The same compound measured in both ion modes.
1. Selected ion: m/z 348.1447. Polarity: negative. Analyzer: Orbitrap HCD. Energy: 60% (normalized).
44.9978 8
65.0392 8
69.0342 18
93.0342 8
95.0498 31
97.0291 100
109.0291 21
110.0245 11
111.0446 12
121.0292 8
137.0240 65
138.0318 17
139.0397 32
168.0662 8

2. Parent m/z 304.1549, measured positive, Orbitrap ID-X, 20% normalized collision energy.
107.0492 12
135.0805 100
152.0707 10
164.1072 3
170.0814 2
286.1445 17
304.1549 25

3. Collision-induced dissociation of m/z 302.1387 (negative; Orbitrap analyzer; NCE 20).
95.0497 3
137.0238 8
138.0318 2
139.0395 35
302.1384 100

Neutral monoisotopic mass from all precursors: 303.1465 from 348.1447 as [M+HCOO]-; 303.1476 from 304.1549 as [M+H]+; 303.1460 from 302.1387 as [M-H]-.
Formula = C17H21NO4
Fragments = from the [M-H]- precursor, 139.0395 C7H7O3-; 137.0238 C7H5O3-
Name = fenoterol
Smiles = CC(Cc1ccc(O)cc1)NCC(O)c1cc(O)cc(O)c1
